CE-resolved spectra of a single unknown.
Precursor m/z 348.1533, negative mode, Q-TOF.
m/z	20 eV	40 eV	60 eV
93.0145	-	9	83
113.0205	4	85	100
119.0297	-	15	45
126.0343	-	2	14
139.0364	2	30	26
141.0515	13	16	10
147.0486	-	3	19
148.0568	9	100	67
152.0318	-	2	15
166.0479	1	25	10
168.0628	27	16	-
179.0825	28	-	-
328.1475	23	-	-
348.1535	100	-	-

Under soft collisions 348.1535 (C18H20F2N3O2-) leads; under hard collisions 113.0205 (C6H3F2-) leads.
Which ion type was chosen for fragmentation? [M-H]-. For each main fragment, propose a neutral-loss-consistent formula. 328.1475 C18H19FN3O2-; 179.0825 C9H11N2O2-; 168.0628 C9H8F2N-; 166.0479 C9H6F2N-; 152.0318 C8H4F2N-; 148.0568 C9H7FN-; 147.0486 C9H6FN-; 141.0515 C8H7F2-. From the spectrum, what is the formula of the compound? C18H21F2N3O2. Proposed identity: N-[1-(3,5-dimethyl-1,2-oxazol-4-yl)propan-2-yl]-5,8-difluoro-1,2,3,4-tetrahydroisoquinoline-2-carboxamide. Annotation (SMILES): c12c(F)ccc(F)c1CCN(C(=O)NC(C)Cc1c(C)noc1C)C2.
